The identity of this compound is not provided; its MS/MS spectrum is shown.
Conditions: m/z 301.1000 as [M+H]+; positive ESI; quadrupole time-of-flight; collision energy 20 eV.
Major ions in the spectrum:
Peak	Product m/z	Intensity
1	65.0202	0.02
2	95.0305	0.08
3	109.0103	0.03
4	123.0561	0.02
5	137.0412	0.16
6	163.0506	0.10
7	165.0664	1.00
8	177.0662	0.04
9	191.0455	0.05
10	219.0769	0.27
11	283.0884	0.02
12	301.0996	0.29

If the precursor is [M+H]+, then M = 301.1000 - 1.0073 = 300.0927 Da.
Accurate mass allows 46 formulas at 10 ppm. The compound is C13H14F2N2O4 (+1.9 ppm, 7 rings plus double bonds).
What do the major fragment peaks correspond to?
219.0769 C11H11N2O3+, loss of C2H4F2O
191.0455 C9H7N2O3+, loss of C4H8F2O
177.0662 C9H9N2O2+, loss of C4H6F2O2
165.0664 C8H9N2O2+, loss of C5H6F2O2
163.0506 C8H7N2O2+, loss of C5H8F2O2
137.0412 C5H7F2O2+, loss of C8H8N2O2
95.0305 C3H5F2O+, loss of C10H10N2O3
Assign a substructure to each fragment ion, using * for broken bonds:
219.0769 *CCC(=O)Nc1ccc2c(c1)OCC(=O)N2
191.0455 *C(=O)Nc1ccc2c(c1)OCC(=O)N2
165.0664 *Nc1ccc2c(c1)OCC(=O)N2
163.0506 *Nc1ccc2c(c1)OCC(=O)N2
All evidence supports C13H14F2N2O4 with the connectivity O=C(CCOCC(F)F)Nc1ccc2c(c1)OCC(=O)N2.
